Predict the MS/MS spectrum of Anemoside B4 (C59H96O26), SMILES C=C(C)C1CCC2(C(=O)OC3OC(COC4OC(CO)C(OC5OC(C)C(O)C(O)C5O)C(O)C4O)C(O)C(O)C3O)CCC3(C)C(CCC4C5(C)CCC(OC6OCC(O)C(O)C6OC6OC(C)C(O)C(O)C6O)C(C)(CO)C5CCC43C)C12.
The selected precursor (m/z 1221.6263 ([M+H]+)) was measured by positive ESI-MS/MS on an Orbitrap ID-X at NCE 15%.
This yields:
293.1245 100 C12H21O8+
309.1190 82 C12H21O9+
129.0545 68 C6H9O3+
279.1085 65 C11H19O8+
111.0441 55 C6H7O2+
85.0283 53 C4H5O2+
147.0655 49 C6H11O4+
437.3435 48
